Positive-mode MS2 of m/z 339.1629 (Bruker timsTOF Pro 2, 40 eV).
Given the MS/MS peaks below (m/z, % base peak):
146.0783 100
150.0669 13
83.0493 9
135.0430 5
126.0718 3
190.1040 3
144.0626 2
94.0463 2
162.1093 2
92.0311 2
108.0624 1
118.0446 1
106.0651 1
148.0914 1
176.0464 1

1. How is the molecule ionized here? [M+H]+
2. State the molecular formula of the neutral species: C16H20F2N4O2
3. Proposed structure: c1ccc(-c2noc(CC3CCN(CC(F)F)CC3)n2)c(OC)n1
